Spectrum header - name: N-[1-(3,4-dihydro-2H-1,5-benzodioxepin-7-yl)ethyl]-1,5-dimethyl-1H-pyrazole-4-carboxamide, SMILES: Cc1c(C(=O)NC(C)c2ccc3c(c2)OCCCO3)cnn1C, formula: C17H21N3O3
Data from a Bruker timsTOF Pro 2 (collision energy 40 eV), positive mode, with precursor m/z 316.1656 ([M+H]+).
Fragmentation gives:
strong (>30%): 177.0914 97.0765 123.0562 119.0501 82.0282 140.0824 149.0597
medium (5-30%): 91.0550 84.0441 149.0965
weak (<5%): 135.0420 141.0720 99.0553 138.0676 93.0727 137.0626
CCS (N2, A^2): 181.1
